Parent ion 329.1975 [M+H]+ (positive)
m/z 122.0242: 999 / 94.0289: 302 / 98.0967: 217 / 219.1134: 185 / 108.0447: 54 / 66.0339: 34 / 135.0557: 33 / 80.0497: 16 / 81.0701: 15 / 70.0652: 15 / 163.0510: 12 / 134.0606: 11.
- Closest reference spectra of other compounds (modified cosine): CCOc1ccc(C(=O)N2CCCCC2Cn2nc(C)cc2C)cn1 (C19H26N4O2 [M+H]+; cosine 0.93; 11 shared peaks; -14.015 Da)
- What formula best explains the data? C18H24N4O2
- Assign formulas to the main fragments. 122.0242 C6H4NO2+; 98.0967 C6H12N+; 94.0289 C5H4NO+
- Report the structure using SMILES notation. CC(C)Oc1ccc(C(=O)N2CCCCC2Cn2cccn2)cn1
- Which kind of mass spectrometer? Bruker timsTOF Pro 2
- Energy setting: 60 eV
- Collision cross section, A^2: 184.8
